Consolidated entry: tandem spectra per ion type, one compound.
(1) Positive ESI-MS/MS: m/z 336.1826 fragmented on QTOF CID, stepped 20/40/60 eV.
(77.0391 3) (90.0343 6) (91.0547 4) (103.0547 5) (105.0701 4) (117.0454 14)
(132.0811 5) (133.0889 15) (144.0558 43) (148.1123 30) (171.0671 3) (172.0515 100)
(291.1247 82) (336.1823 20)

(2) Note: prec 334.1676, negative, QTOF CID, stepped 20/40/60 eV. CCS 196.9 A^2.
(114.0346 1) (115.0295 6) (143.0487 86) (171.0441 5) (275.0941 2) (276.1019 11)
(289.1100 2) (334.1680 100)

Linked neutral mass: 335.1753 from 336.1826 as [M+H]+, 335.1749 from 334.1676 as [M-H]-
Question: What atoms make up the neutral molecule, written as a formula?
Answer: C19H21N5O
Question: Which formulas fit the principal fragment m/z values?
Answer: from the [M+H]+ precursor, 291.1247 C17H15N4O+; 172.0515 C9H6N3O+; 148.1123 C10H14N+; 144.0558 C8H6N3+; 133.0889 C9H11N+
Question: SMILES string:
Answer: CN(C)CC(NC(=O)c1ccc(-c2ncn[nH]2)cc1)c1ccccc1
